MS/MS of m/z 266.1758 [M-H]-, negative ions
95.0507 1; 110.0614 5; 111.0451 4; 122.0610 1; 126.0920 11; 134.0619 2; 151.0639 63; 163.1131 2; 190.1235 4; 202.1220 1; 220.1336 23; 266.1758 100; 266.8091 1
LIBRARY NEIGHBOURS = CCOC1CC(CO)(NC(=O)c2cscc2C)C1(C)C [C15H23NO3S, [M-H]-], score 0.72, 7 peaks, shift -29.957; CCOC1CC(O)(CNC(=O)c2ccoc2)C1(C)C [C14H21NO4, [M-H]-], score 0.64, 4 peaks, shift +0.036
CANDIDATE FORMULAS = C15H25NO3 (-1.4 ppm), C8H25N7OS (-3.9 ppm), C8H22FN7O2 (+4.4 ppm), C12H26FNO4 (-5.7 ppm), C13H24F3NO (+7.8 ppm); 9 CHNOPSFCl formulas within 10 ppm
FORMULA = C15H25NO3
FRAGMENTS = 220.1336 C13H18NO2-; 151.0639 C8H9NO2-; 126.0920 C7H12NO-
NEUTRAL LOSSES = C2H6O (ethanol) to 220.1336
SMILES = C1C(OCC)C(C)(C)C1(CO)NC(=O)C1CC=CC1
NAME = N-[3-ethoxy-1-(hydroxymethyl)-2,2-dimethylcyclobutyl]cyclopent-3-ene-1-carboxamide
INSTRUMENT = Bruker timsTOF Pro 2
COLLISION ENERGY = 20 eV
CCS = 166.9
